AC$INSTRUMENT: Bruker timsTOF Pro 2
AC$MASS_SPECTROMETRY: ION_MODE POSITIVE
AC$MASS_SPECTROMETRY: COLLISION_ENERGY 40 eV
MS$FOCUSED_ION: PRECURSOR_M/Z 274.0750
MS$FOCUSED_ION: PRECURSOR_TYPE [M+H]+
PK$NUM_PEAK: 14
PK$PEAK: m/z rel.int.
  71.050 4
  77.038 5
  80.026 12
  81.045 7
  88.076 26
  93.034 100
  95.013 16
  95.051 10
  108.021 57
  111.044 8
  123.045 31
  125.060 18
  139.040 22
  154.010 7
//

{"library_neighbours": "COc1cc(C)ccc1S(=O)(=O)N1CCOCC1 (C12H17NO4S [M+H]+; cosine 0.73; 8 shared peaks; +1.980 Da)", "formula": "C11H15NO5S", "diagnostic_ions": "77.038 = phenyl", "name": "2-hydroxy-6-methoxy-N-(oxolan-3-yl)benzene-1-sulfonamide", "smiles": "c1cc(O)c(S(=O)(=O)NC2CCOC2)c(OC)c1"}
